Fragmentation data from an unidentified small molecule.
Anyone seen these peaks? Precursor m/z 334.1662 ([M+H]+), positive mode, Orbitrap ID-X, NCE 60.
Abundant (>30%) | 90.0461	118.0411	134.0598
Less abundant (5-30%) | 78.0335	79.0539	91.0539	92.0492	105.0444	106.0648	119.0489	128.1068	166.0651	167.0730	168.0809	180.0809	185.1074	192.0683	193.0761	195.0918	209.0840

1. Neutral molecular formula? C19H19N5O
2. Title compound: 3-[(3,5-dimethyl-1H-pyrazol-1-yl)methyl]-N'-(3-pyridinylmethylene)benzohydrazide
3. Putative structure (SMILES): Cc1cc(C)n(Cc2cccc(C(=O)NN=Cc3cccnc3)c2)n1
